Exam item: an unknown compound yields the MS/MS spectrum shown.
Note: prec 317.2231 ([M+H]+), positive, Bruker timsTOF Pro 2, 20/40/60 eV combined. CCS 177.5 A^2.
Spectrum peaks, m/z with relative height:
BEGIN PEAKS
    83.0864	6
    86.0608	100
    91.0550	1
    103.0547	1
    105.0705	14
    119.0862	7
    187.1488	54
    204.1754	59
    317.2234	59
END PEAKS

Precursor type [M+H]+; M(neutral) = 317.2231 - 1.0073 = 316.2158 Da.
12 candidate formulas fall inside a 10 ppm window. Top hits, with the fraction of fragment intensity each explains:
C19H28N2O2 +2.4 ppm, 56%
C9H26F2N8O2 +3.6 ppm, 24%
C12H25FN8O +7.2 ppm, 55%
C14H26F2N6 -9.1 ppm, 33%
Preferred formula C19H28N2O2 -- +2.4 ppm, RDBE 7, strongest fragment support.
So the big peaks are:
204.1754 C14H22N+, loss of C5H7NO2
187.1488 C14H19+, loss of C5H10N2O2
119.0862 C9H11+, loss of C10H18N2O2
105.0705 C8H9+, loss of C11H20N2O2
86.0608 C4H8NO+, loss of C15H21NO
Observed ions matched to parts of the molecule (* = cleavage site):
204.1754 *NCCc1ccc(C2CCCCC2)cc1
187.1488 *CCc1ccc(C2CCCCC2)cc1
105.0705 *CCc1ccc(*)cc1
86.0608 *C1COCCN1
Conclusion: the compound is O=C(NCCc1ccc(C2CCCCC2)cc1)C1COCCN1, formula C19H28N2O2.
